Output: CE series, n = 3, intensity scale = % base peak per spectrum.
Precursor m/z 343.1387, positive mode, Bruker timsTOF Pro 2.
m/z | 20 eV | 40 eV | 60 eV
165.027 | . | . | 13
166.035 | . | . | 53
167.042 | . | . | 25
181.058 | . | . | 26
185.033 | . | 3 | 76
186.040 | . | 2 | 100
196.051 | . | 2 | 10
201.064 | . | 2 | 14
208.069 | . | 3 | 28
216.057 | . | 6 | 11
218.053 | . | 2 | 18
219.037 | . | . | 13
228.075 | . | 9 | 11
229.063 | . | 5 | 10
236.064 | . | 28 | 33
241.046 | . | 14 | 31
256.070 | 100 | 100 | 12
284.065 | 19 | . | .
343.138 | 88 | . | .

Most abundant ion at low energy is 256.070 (C11H9F3N3O+); at high energy it is 186.040 (C8H5F3N2+).
{"adduct": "[M+H]+", "fragments": "284.065 C12H9F3N3O2+; 256.070 C11H9F3N3O+; 228.075 C10H9F3N3+; 219.037 C11H5F2N2O+; 218.053 C11H6F2N3+; 186.040 C8H5F3N2+; 185.033 C8H4F3N2+; 167.042 C8H5F2N2+", "formula": "C15H17F3N4O2", "smiles": "CC(C)NC(=O)C(C)NC(=O)c1ccc2nc(C(F)(F)F)cn2c1"}
